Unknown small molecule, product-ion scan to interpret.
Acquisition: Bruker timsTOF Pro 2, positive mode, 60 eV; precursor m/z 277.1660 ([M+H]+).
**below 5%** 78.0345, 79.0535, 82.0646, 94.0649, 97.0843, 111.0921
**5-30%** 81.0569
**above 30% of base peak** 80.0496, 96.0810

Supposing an [M+H]+ ion, M works out to 277.1660 - 1.0073 = 276.1587 Da.
Against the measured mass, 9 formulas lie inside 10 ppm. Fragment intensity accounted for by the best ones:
C14H20N4O2 +0.4 ppm, 99%
C9H21ClN8 +3.5 ppm, 97%
C11H21FN4O3 -3.8 ppm, 99%
C12H19F3N4 +9.2 ppm, 99%
Explained-intensity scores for C14H20N4O2 and C12H19F3N4 are indistinguishable; the molecular formula is C14H20N4O2 (+0.4 ppm, RDBE 7).
Explaining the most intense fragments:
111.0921 C6H11N2+, loss of C8H10N2O2
96.0810 C6H10N+, loss of C8H11N3O2
94.0649 C6H8N+, loss of C8H13N3O2
82.0646 C5H8N+, loss of C9H13N3O2
81.0569 C5H7N+, loss of C9H14N3O2
80.0496 C5H6N+, loss of C9H15N3O2
79.0535 C6H7+, loss of C8H14N4O2
In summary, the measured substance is Cc1noc(CC2(O)CCCN(Cc3cc[nH]c3)C2)n1, of composition C14H20N4O2.
